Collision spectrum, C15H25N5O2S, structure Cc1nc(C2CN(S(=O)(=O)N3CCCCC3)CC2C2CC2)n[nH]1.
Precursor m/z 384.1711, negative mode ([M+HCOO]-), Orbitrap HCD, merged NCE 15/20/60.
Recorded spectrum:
strong (>30%): 338.166 [C15H24N5O2S-]
medium (5-30%): 63.962 [O2S-] 64.970 [HO2S-] 91.981 [CH2NO2S-] 95.048 [C4H5N3-] 148.088 [C8H10N3-] 162.103 [C9H12N3-]
weak (<5%): 160.087 [C9H10N3-]
